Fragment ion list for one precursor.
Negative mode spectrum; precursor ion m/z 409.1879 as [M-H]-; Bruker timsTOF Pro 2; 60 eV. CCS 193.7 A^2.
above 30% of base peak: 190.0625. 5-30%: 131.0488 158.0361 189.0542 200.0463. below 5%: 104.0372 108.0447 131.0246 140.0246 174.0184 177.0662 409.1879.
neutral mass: 410.1954
precursor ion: C22H25N4O4-
fragments: 200.0463 C10H6N3O2-, 190.0625 C9H8N3O2-, 158.0361 C8H4N3O-
formula: C22H26N4O4
groups: ester; amide; methoxy; benzene ring; pyrazole
smiles: COC(=O)c1n[nH]c2ccc(NC(=O)CNC(=O)C34CC5CC(CC(C5)C3)C4)cc12
